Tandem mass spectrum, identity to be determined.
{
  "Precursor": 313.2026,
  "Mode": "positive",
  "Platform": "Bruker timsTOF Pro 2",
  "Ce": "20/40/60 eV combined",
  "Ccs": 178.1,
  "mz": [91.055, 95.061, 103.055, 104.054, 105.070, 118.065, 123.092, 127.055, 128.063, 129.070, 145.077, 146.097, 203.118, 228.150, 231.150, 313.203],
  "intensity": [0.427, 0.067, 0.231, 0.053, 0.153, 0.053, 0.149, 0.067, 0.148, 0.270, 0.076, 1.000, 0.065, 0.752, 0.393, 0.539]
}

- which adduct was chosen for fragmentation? [M+H]+
- Peak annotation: 231.150 C14H19N2O+; 228.150 C14H18N3+; 146.097 C10H12N+; 129.070 C10H9+; 128.063 C10H8+; 123.092 C7H11N2+; 103.055 C8H7+; 91.055 C7H7+
- Which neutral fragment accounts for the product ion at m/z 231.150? C4H6N2
- Which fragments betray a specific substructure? 91.055 = benzyl/tropylium
- State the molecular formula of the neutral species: C18H24N4O
- Substructures: amide, secondary amine, benzene ring, pyrazole
- Proposed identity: N-cyclopropyl-2-{[1-(4-methyl-1H-pyrazol-1-yl)propan-2-yl]amino}-2-phenylacetamide
- Annotated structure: Cc1cnn(CC(C)NC(C(=O)NC2CC2)c2ccccc2)c1
